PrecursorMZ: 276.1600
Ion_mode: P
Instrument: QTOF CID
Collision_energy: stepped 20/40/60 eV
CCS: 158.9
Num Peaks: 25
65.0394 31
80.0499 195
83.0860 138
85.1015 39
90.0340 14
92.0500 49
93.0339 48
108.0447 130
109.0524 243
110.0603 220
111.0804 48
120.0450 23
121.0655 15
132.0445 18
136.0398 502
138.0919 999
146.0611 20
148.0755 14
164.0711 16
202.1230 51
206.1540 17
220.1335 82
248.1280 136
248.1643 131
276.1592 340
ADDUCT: [M+H-H2O]+
CANDIDATE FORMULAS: C9H23N7O2S (-0.4 ppm), C13H24FNO5 (-1.9 ppm), C16H23NO4 (+2.0 ppm), C14H28FNS2 (-4.9 ppm), C16H24ClN3 (-8.8 ppm); 14 CHNOPSFCl formulas within 10 ppm
FORMULA: C16H23NO4
SMILES: CCOc1ccccc1NC(=O)CC(CC)(CC)C(=O)O
